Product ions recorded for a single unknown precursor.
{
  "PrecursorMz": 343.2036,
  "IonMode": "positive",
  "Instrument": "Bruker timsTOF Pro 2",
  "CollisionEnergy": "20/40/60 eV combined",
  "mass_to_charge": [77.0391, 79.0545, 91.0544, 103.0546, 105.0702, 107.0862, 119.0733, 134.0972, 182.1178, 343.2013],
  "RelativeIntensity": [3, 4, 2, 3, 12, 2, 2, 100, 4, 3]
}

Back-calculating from [M+NH4]+, 343.2036 - 18.0338 yields a neutral mass of 325.1698 Da.
Elemental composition C17H27NO3S (-4.3 ppm, RDBE 5), picked from 26 formulas within 10 ppm.
Annotated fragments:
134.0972 C9H12N+, loss of C8H19NO3S
105.0702 C8H9+, loss of C9H22N2O3S
79.0545 C6H7+, loss of C11H24N2O3S
77.0391 C6H5+, loss of C11H26N2O3S; phenyl
Bond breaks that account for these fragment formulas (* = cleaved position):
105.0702 *Cc1ccc(C)cc1*
Compound: 2-methanesulfonyl-N-{[4-methyl-2-(propan-2-yloxy)phenyl]methyl}cyclopentan-1-amine. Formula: C17H27NO3S. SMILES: Cc1ccc(CNC2CCCC2S(C)(=O)=O)c(OC(C)C)c1.
